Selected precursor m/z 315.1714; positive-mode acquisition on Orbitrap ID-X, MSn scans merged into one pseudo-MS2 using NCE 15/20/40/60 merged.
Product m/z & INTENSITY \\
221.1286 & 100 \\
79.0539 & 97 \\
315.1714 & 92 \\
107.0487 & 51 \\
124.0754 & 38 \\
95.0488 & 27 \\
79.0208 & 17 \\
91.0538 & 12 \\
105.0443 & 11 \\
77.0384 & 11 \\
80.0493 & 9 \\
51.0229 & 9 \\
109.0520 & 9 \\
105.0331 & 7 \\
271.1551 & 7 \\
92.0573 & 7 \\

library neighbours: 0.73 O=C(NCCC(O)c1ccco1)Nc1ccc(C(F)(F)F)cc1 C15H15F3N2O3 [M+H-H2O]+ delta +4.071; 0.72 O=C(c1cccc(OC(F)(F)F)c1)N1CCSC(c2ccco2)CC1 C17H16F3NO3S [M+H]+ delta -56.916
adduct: [M+H-H2O]+
formula: C18H24N2O4
fragments: 221.1286 C12H17N2O2+, 107.0487 C7H7O+, 79.0539 C6H7+
diagnostic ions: 77.0384 = phenyl
groups: alcohol, urea, benzene ring, furan
smiles: c1occc1C(O)CCNC(=O)Nc1ccc(OCCCC)cc1
